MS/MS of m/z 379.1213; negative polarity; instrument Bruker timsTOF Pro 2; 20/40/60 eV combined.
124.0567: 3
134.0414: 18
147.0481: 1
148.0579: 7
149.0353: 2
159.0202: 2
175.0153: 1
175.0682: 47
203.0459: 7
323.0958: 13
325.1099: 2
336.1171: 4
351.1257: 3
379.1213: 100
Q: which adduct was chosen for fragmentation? [M-H]-
Theoretical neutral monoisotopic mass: 380.1285
Based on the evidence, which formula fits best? C20H17FN4O3
Fragment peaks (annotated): 351.1257 C19H16FN4O2-, 336.1171 C19H15FN3O2-, 323.0958 C17H12FN4O2-, 203.0459 C10H7N2O3-, 175.0682 C10H8FN2-
How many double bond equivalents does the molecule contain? 14
Resolved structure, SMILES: c1cc(F)cc(C)c1-n1ccc(C(=O)Nc2ccc3c(c2)NC(=O)C(C)O3)n1
Compound: 1-(4-fluoro-2-methylphenyl)-N-(2-methyl-3-oxo-3,4-dihydro-2H-1,4-benzoxazin-6-yl)-1H-pyrazole-3-carboxamide
